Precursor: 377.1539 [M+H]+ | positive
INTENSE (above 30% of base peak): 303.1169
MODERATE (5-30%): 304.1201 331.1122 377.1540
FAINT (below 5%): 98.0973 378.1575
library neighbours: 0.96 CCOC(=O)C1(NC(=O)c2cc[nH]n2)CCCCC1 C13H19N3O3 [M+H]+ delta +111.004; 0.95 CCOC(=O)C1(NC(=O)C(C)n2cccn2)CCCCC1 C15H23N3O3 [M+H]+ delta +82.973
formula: C19H24N2O4S
fragments: 331.1122 C17H19N2O3S+, 303.1169 C16H19N2O2S+, 98.0973 C6H12N+
smiles: C(=O)(Cc1nc(-c2cccs2)oc1C)NC1(C(=O)OCC)CCCCC1
instrument: Bruker timsTOF Pro 2
collision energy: 20 eV
ccs: 190.3
